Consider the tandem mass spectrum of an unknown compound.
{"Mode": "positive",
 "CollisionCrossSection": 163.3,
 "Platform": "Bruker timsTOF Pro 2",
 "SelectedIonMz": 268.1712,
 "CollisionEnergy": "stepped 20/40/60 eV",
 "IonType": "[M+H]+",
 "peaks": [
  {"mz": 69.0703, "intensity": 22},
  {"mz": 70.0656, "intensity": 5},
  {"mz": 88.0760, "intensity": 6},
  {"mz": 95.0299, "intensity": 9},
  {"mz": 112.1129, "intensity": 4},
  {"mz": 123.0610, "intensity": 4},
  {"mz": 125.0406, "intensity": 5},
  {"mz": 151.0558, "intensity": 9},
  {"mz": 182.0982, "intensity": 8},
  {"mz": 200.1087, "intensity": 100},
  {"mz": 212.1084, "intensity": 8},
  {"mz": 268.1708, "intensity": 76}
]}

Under [M+H]+, neutral M equals 268.1712 - 1.0073 = 267.1639 Da.
8 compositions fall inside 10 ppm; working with C15H22FNO2 (+1.7 ppm; RDBE 5).
Main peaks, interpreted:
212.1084 C11H15FNO2+, loss of C4H8
200.1087 C10H15FNO2+, loss of C5H8
182.0982 C10H13FNO+, loss of C5H10O
151.0558 C9H8FO+, loss of C6H15NO
95.0299 C6H4F+, loss of C9H19NO2
88.0760 C4H10NO+, loss of C11H13FO
69.0703 C5H9+, loss of C10H14FNO2
Product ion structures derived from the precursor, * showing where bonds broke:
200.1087 *N(C)CC(O)COc1ccc(F)cc1
182.0982 *C(COc1ccc(F)cc1)CN(*)C
151.0558 *CC(*)COc1ccc(F)cc1
95.0299 *c1ccc(F)cc1
Output: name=1-[(1-cyclopropylethyl)(methyl)amino]-3-(4-fluorophenoxy)propan-2-ol; formula=C15H22FNO2; smiles=CC(C1CC1)N(C)CC(O)COc1ccc(F)cc1
